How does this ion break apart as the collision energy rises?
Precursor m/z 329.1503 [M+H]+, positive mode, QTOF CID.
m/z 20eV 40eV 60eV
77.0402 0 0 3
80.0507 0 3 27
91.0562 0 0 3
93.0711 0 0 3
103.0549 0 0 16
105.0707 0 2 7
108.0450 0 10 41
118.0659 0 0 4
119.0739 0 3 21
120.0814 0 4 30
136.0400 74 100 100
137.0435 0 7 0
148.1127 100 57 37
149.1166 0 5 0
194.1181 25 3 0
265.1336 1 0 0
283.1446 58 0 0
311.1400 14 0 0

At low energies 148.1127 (C10H14N+) dominates the spectrum; 136.0400 (C7H6NO2+) does so at high energies.
fragments	311.1400 C18H19N2O3+, 283.1446 C17H19N2O2+, 194.1181 C11H16NO2+, 148.1127 C10H14N+, 136.0400 C7H6NO2+, 120.0814 C8H10N+, 119.0739 C8H9N+, 108.0450 C6H6NO+
formula	C18H20N2O4
name	2-[N-ethyl-1-(6-methyl-2-oxo-1,2-dihydropyridin-3-yl)formamido]-3-phenylpropanoic acid
smiles	N(CC)(C(=O)c1ccc(C)[nH]c1=O)C(Cc1ccccc1)C(=O)O
